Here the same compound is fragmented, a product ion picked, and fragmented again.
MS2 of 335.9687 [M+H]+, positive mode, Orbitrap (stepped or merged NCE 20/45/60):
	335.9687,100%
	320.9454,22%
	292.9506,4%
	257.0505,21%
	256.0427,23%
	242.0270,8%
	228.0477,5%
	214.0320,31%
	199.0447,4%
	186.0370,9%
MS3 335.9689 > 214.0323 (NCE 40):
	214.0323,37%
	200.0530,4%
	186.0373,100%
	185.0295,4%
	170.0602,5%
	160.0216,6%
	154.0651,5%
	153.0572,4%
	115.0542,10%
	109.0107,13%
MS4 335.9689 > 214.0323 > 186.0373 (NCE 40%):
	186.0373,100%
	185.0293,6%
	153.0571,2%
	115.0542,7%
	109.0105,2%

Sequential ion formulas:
C14H11BrNO2S+ -(C2H3BrO)-> C12H8NOS+ -(CO)-> C11H8NS+
1. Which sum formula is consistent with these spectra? C14H10BrNO2S
2. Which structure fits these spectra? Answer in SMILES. COc1cc(-c2nc3ccccc3s2)cc(Br)c1O
